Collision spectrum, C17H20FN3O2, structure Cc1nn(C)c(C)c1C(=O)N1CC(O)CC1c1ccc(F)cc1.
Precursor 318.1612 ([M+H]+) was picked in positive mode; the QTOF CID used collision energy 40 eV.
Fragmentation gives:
103.0553 -> I=5
109.0771 -> I=2
111.0925 -> I=14 [C6H11N2+]
123.0612 -> I=14 [C8H8F+]
137.0715 -> I=100 [C7H9N2O+]
147.0610 -> I=8 [C10H8F+]
196.1092 -> I=7 [C9H14N3O2+]
318.1624 -> I=5 [C17H21FN3O2+]
CCS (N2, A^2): 171.9
